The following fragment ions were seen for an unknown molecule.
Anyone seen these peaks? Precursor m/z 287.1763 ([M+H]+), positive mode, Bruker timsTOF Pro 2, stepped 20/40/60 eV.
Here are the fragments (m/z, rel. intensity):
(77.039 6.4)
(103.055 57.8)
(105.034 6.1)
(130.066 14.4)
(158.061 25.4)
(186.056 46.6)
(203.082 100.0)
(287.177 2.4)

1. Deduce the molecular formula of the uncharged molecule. C17H22N2O2
2. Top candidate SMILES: CCC(C)(CC)NC(=O)Cc1coc(-c2ccccc2)n1
